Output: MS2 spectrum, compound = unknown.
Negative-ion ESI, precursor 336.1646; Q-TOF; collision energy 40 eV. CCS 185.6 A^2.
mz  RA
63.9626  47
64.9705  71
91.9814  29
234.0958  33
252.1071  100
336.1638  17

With [M-H]- as the ion type, we get M = 336.1646 + 1.0073 = 337.1719.
Entry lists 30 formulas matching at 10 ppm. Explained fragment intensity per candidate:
C18H27NO3S +2.1 ppm, 100%
C12H28N5O2PS +5.2 ppm, 100%
C11H24FN7O2S +6.7 ppm, 100%
Coverage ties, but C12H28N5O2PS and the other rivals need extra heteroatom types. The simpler C18H27NO3S is right (+2.1 ppm; RDBE 6).
Product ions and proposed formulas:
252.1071 C13H18NO2S-, loss of C5H8O
234.0958 C13H16NOS-, loss of C5H10O2
91.9814 CH2NO2S-, loss of C17H24O
64.9705 HO2S-, loss of C18H25NO
63.9626 O2S-, loss of C18H26NO
Fragment-to-structure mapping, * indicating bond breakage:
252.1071 *S(=O)(=O)NCC1CCC(c2ccccc2)CC1
91.9814 *CNS(*)(=O)=O
The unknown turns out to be N-[(4-phenylcyclohexyl)methyl]oxane-4-sulfonamide; its formula is C18H27NO3S and its SMILES is O=S(=O)(NCC1CCC(c2ccccc2)CC1)C1CCOCC1.
